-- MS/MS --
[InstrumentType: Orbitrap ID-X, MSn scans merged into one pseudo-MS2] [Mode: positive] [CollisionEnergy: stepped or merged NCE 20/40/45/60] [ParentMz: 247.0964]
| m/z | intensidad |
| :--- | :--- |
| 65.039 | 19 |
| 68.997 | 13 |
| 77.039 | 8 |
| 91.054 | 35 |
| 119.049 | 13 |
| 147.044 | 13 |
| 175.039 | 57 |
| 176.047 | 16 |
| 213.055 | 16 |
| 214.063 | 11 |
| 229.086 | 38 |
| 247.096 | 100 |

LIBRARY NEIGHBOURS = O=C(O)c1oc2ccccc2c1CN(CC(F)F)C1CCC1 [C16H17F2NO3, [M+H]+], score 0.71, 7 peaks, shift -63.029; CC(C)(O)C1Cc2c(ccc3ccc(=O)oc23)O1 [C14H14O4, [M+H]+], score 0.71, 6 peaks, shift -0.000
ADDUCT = [M+H]+
CANDIDATE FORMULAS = C14H14O4 (-0.3 ppm), C8H15N4O3P (+3.8 ppm), C9H17F3O2S (-4.1 ppm), C9H14F4O3 (+4.9 ppm), C11H15FO5 (-5.0 ppm); 9 CHNOPSFCl formulas within 5 ppm
FORMULA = C14H14O4
FRAGMENTS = 229.086 C14H13O3+; 213.055 C13H9O3+; 176.047 C10H8O3+; 175.039 C10H7O3+; 147.044 C9H7O2+; 119.049 C8H7O+; 91.054 C7H7+; 65.039 C5H5+
DIAGNOSTIC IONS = 91.054 = benzyl/tropylium; 77.039 = phenyl
CLASS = Furanocoumarins
GROUPS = alcohol, benzene ring
SMILES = CC(C)(O)C1Cc2cc3ccc(=O)oc3cc2O1
NAME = Nodakenetin
REPORTED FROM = Angelica gigas, Angelica decursiva, among others
